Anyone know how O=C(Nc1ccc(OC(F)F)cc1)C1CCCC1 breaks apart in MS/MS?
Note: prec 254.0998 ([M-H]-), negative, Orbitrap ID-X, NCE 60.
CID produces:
41.998	8	CNO-
78.035	5	C5H4N-
90.035	17	C6H4N-
106.030	10	C6H4NO-
107.038	21	C6H5NO-
118.030	23	C7H4NO-
134.025	100	C7H4NO2-
136.077	18	C8H10NO-
137.028	3	C7H4FNO-
138.036	46	C7H5FNO-
139.020	5
158.042	4	C7H6F2NO-
186.093	23	C12H12NO-
